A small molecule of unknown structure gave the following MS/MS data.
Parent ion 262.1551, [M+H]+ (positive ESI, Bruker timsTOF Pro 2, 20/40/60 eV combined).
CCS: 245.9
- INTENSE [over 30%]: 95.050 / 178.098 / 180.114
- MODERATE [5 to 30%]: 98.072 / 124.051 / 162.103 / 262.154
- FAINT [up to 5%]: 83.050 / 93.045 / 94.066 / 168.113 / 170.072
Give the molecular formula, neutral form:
C14H19N3O2
Propose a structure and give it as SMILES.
c1(C)ccc(Cn2nccc2NC(=O)CC(C)C)o1
